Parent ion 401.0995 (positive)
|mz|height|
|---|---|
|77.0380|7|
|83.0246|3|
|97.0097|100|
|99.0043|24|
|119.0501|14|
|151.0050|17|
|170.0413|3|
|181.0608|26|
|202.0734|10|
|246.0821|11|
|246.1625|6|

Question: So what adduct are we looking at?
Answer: [M+H]+
Question: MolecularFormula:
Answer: C20H20N2O3S2
Question: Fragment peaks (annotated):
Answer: 246.0821 C13H14N2OS+; 119.0501 C8H7O+; 97.0097 C5H5S+
Question: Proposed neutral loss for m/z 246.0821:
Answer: C7H7O2S
Question: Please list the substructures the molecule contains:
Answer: amide; aniline nitrogen; sulfonamide; benzene ring; thiophene
Question: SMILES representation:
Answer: O=S(=O)(c1ccc(C)cc1)N(CC(=O)NCc1cccs1)c1ccccc1
Question: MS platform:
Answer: Bruker timsTOF Pro 2
Question: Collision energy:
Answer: 20/40/60 eV combined
Question: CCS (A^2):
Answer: 199.2
